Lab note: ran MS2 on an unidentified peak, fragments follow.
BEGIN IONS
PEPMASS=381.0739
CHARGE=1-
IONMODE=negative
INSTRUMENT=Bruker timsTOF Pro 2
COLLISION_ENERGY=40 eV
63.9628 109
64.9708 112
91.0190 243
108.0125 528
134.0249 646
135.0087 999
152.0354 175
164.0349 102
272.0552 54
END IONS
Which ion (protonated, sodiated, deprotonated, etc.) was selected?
[M-H]-
What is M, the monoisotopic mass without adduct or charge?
382.0810
Assign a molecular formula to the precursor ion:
C14H16F3N2O5S-
Major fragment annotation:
135.0087 C7H3O3-; 134.0249 C7H4NO2-; 108.0125 C2H6NO2S-
Q: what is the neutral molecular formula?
C14H17F3N2O5S
Substructures:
amide; phenol; sulfonamide; benzene ring; pyrrolidine; trifluoromethyl
Proposed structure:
CN(C)S(=O)(=O)C1CN(C(=O)c2c(O)cccc2O)CC1C(F)(F)F
Chemical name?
rac-(3R,4R)-1-(2,6-dihydroxybenzoyl)-N,N-dimethyl-4-(trifluoromethyl)pyrrolidine-3-sulfonamide
